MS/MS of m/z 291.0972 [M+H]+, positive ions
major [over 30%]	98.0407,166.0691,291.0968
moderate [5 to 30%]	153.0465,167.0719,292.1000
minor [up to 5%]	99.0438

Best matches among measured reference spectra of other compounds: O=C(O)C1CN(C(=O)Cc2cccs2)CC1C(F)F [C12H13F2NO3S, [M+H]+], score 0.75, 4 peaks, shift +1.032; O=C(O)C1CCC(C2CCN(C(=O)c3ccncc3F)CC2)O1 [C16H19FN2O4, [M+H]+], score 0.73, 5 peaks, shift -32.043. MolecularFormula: C15H15FN2OS. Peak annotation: 153.0465 C7H6FN2O+, 98.0407 C5H5FN+. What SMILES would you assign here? CCC1c2ccsc2CCN1C(=O)c1ccncc1F. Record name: 4-{4-ethyl-4H,5H,6H,7H-thieno[3,2-c]pyridine-5-carbonyl}-3-fluoropyridine. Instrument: Bruker timsTOF Pro 2. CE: 20 eV. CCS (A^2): 170.9.
